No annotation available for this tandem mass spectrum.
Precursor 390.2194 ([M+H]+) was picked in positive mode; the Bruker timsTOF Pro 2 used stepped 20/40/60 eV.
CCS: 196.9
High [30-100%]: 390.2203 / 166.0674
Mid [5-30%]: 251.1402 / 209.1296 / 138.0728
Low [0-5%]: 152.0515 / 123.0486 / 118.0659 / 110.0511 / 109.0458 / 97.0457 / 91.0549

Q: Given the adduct [M+H]+, what is the neutral mass? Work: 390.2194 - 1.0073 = 389.2121 Da.
Mass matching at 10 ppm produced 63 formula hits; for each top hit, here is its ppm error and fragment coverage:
C14H28FN9OS -0.1 ppm, 100%
C18H29F2N3O4 -1.3 ppm, 100%
C21H28FN3O3 +1.7 ppm, 100%
C14H25F2N9O2 +5.6 ppm, 100%
The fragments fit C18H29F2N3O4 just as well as C21H28FN3O3, but the true formula is C21H28FN3O3 (+1.7 ppm, RDBE 9).
Main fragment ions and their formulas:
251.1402 C13H19N2O3+, loss of C8H10FN
166.0674 C9H9FNO+, loss of C12H20N2O2
138.0728 C8H9FN+, loss of C13H20N2O3
123.0486 C7H6FN+, loss of C14H23N2O3
Confirmed: C1OCC2C1C1(CCN(C(=O)c3ccc(N(C)C)c(F)c3)CC1)CN2C(C)=O (C21H28FN3O3).
Isomers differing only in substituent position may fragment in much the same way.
